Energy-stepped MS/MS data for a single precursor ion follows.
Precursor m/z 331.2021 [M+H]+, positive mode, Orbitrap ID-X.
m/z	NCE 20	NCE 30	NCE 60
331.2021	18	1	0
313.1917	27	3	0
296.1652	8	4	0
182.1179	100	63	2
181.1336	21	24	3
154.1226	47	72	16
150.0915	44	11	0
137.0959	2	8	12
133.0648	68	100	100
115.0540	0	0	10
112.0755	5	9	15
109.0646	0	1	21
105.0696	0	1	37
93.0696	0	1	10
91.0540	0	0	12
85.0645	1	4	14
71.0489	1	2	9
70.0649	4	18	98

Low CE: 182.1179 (C10H16NO2+) most intense. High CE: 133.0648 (C9H9O+) most intense.
1. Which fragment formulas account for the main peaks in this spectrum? 313.1917 C19H25N2O2+; 182.1179 C10H16NO2+; 181.1336 C10H17N2O+; 154.1226 C9H16NO+; 150.0915 C9H12NO+; 137.0959 C9H13O+; 133.0648 C9H9O+; 115.0540 C9H7+
2. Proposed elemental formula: C19H26N2O3
3. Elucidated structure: CC1(C)C2OCCCC2C1(N)C(=O)NC1c2ccccc2CC1O
